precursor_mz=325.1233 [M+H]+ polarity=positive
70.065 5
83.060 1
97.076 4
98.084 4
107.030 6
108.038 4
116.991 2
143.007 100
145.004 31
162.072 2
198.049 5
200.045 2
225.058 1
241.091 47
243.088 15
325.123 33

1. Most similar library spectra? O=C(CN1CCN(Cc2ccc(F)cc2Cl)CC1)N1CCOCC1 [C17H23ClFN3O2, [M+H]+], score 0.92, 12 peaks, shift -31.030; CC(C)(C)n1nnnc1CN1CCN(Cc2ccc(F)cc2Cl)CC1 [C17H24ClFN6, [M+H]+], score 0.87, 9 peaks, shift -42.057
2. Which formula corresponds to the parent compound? C15H18ClFN4O
3. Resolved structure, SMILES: Cc1nc(CN2CCN(Cc3ccc(F)cc3Cl)CC2)no1
4. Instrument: Bruker timsTOF Pro 2
5. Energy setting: 20/40/60 eV combined
6. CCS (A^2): 173.6
